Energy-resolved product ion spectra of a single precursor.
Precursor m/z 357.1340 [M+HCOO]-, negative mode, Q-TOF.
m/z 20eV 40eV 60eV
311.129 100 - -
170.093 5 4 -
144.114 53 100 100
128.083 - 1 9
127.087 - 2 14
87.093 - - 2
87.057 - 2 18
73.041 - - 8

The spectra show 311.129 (C14H20ClN4O2-) as the strongest signal at low energy, with 144.114 (C6H14N3O-) taking its place at high energy.
Which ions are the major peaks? 311.129 C14H20ClN4O2-, 144.114 C6H14N3O-, 127.087 C6H11N2O-, 87.057 C3H7N2O-. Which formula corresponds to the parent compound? C14H21ClN4O2. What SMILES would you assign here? CC(C)(N)CNC(=O)CNC(=O)NCc1ccc(Cl)cc1.
